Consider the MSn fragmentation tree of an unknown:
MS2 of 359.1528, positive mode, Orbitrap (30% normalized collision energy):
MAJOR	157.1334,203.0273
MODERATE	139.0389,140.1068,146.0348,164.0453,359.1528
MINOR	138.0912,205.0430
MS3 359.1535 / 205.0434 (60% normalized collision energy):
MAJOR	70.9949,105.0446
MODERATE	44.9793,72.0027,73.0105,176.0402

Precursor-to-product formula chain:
C18H23N4O2S+, minus C8H14N2O gives C10H9N2OS+
So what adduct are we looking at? [M+H]+
Formula: C18H22N4O2S
What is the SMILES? O=C(Cc1csc(-c2ccccn2)n1)NCC1CN2CCCC2CO1
